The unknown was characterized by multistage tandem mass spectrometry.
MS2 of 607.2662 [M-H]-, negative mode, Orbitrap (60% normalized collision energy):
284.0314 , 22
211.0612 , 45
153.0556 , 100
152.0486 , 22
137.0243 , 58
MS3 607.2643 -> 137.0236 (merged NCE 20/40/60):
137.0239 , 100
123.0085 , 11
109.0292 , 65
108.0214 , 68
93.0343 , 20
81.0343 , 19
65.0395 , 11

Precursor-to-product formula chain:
C33H39N2O9- -(C26H34N2O6)-> C7H5O3-
- What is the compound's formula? C33H40N2O9
- Structure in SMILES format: COC(=O)C1C2CC3c4[nH]c5cc(OC)ccc5c4CCN3CC2CC(OC(=O)c2cc(OC)c(OC)c(OC)c2)C1OC
- State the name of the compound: reserpine
- Genus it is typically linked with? Rauvolfia
